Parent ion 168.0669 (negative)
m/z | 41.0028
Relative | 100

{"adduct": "[M-H]-", "candidate_formulas": "C8H11NO3 (+1.7 ppm), C6H13F2NS (+3.0 ppm)", "formula": "C8H11NO3", "precursor_ion": "C8H10NO3-", "smiles": "CCC(C)c1cc(C(=O)O)on1", "name": "3-(butan-2-yl)-1,2-oxazole-5-carboxylic acid", "instrument": "Orbitrap ID-X", "collision_energy": "60% (normalized)"}
